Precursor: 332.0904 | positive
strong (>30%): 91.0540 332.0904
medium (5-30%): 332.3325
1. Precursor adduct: [M+Na]+
2. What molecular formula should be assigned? C18H15NO4
3. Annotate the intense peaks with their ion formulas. 91.0540 C7H7+
4. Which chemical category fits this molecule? Coumarins and derivatives
5. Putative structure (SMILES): c1cc(N(C)Cc2ccccc2)cc2oc(=O)c(C(=O)O)cc12
6. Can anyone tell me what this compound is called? 7ACC2
7. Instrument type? Orbitrap ID-X
8. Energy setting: NCE 20/30/60 merged
